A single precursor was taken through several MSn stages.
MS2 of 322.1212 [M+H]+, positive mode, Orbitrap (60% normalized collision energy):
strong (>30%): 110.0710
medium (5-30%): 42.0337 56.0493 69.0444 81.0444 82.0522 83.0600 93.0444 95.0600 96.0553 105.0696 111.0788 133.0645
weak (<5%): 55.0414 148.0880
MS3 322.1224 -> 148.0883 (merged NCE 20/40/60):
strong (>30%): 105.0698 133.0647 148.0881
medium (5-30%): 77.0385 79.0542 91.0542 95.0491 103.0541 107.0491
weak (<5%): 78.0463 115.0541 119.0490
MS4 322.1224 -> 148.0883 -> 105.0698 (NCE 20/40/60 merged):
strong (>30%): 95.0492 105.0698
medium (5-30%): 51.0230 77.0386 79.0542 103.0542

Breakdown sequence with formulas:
C15H20N3O3S+ -(C5H8N3O2S)-> C10H12O+ -(C2H3O)-> C8H9+
Formula: C15H19N3O3S
Smiles: CN(c1ccn(C)n1)S(=O)(=O)c1ccc2c(c1)CC(C)(C)O2
